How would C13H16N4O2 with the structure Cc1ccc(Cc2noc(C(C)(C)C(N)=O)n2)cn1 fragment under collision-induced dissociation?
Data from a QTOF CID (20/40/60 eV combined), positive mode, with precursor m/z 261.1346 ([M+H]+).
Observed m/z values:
strong (>30%): 106.065 [C7H8N+] 133.076 261.135 [C13H17N4O2+]
medium (5-30%): 77.039 [C6H5+] 79.054 93.058 [C6H7N+] 107.073 [C7H9N+] 148.087 [C8H10N3+] 149.071 216.114 [C12H14N3O+]
weak (<5%): 92.050 [C6H6N+] 174.066 [C9H8N3O+]
CCS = 161.1
